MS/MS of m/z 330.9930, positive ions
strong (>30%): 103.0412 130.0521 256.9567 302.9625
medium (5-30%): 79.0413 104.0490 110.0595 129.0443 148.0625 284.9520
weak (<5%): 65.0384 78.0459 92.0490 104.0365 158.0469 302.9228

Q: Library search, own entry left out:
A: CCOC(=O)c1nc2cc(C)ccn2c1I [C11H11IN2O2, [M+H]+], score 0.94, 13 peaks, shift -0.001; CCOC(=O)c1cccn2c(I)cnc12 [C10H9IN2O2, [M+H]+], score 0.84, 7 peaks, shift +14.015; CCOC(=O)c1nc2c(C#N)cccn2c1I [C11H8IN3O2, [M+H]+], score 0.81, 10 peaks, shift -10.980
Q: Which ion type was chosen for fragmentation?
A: [M+H]+
Q: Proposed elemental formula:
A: C11H11IN2O2
Q: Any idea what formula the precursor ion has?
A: C11H12IN2O2+
Q: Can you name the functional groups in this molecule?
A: ester, pyridine, imidazole
Q: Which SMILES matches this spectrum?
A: CCOC(=O)c1nc2ccc(C)cn2c1I
Q: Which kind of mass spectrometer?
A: Orbitrap ID-X
Q: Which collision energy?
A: 60% (normalized)
